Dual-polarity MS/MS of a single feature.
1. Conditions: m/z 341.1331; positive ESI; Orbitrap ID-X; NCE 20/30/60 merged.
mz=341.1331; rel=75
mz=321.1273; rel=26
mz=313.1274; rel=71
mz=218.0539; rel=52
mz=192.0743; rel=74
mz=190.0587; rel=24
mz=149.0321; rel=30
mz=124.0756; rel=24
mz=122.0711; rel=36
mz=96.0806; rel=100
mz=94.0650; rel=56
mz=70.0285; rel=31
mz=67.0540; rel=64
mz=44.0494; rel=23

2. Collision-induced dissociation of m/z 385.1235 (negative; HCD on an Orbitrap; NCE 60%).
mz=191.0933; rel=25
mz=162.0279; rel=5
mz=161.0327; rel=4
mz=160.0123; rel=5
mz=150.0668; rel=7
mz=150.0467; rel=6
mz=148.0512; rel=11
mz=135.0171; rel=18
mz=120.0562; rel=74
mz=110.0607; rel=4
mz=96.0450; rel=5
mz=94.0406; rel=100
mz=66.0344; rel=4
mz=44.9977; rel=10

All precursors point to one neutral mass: 340.1258 from 341.1331 as [M+H]+, 340.1253 from 385.1235 as [M+HCOO]-.
Question: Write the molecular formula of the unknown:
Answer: C14H15F3N6O
Question: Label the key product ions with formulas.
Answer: from the [M+HCOO]- precursor, 191.0933 C9H11N4O-; 148.0512 C7H6N3O-; 135.0171 C4H2F3N2-; 120.0562 C6H6N3-; 94.0406 C4H4N3-
Question: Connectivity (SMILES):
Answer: O=C(C1CCc2n[nH]nc2C1)N1CCn2c(cnc2C(F)(F)F)C1
